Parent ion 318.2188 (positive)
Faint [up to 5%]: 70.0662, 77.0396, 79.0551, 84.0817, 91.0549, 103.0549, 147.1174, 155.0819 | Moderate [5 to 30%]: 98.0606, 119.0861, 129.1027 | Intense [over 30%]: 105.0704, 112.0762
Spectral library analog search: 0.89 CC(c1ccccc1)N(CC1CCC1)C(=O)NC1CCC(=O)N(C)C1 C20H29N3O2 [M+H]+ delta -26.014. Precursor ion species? [M+H]+. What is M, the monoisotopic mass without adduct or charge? 317.2103. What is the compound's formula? C18H27N3O2. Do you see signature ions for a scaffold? 84.0817 = tetrahydropyridinium (piperidine type), 77.0396 = phenyl. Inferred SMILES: c1cccc(CNC(=O)NC2CCC(=O)N(C)C2)c1CC(C)C. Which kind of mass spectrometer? Bruker timsTOF Pro 2. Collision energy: 40 eV.
